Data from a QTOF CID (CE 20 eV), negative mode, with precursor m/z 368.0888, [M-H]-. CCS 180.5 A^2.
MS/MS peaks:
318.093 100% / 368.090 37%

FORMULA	C16H17F2N3O3S
SMILES	O=S(=O)(NC1CCN(c2ccccn2)C1)c1ccccc1OC(F)F
NAME	2-(difluoromethoxy)-N-[1-(pyridin-2-yl)pyrrolidin-3-yl]benzene-1-sulfonamide
